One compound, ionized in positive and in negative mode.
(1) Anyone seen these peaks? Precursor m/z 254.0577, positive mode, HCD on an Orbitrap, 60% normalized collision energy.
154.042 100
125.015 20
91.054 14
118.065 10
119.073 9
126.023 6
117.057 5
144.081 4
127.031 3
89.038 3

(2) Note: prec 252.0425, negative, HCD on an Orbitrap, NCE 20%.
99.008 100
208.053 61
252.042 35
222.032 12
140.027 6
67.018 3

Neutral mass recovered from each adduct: 253.0504 from 254.0577 as [M+H]+; 253.0498 from 252.0425 as [M-H]-.
Question: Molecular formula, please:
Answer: C12H12ClNO3
Question: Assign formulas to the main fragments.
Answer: from the [M+H]+ precursor, 154.042 C8H9ClN+, 125.015 C7H6Cl+, 119.073 C8H9N+, 118.065 C8H8N+, 91.054 C7H7+
Question: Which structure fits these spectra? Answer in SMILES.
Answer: O=C(O)C1CC(=O)N(c2cc(Cl)ccc2C)C1
